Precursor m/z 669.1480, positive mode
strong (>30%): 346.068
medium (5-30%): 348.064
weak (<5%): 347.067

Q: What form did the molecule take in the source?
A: [2M+Na]+
Q: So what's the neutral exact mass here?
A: 323.0792
Q: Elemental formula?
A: C16H15F2NO2S
Q: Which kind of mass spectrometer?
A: Bruker timsTOF Pro 2
Q: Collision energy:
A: 20/40/60 eV combined
Q: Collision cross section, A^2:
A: 255.9
